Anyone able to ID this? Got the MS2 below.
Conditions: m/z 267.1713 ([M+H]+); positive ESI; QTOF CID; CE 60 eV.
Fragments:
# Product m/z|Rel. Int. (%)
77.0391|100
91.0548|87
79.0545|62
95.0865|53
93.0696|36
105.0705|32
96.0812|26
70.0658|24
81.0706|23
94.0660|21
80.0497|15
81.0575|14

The [M+H]+ assignment implies a neutral mass of 267.1713 - 1.0073 = 266.1640 Da.
10 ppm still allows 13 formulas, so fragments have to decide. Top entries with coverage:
C14H22N2O3 +3.7 ppm, 100%
C12H19FN6 -5.6 ppm, 100%
C7H19FN8O2 +9.5 ppm, 35%
Candidates C14H22N2O3 and C12H19FN6 explain the spectrum equally; C14H22N2O3 is correct (+3.7 ppm, RDBE 5).
Formulas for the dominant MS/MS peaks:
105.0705 C8H9+, loss of C6H14N2O3
96.0812 C6H10N+, loss of C8H13NO3
95.0865 C7H11+, loss of C7H12N2O3
93.0696 C7H9+, loss of C7H14N2O3
91.0548 C7H7+, loss of C7H16N2O3
79.0545 C6H7+, loss of C8H16N2O3
77.0391 C6H5+, loss of C8H18N2O3
Formula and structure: C14H22N2O3; O=C(NC1C2COCC21)N1CCC(C2CCOC2)C1
Stereo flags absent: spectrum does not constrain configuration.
